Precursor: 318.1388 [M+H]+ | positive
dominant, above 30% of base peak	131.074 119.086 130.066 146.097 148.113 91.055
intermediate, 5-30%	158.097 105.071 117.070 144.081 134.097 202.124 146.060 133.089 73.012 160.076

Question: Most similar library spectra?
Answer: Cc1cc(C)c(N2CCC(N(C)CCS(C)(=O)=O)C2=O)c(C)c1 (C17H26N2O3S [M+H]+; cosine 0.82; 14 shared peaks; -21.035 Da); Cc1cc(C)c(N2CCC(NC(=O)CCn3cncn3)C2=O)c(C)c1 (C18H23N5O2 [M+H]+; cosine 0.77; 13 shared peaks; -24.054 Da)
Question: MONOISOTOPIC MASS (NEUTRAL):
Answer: 317.1310
Question: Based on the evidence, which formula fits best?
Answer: C15H19N5OS
Question: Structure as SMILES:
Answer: c1(C)cc(C)c(N2CCC(Sc3nnnn3C)C2=O)c(C)c1
Question: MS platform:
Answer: Bruker timsTOF Pro 2
Question: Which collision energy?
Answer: 60 eV
Question: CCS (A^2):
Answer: 173.2
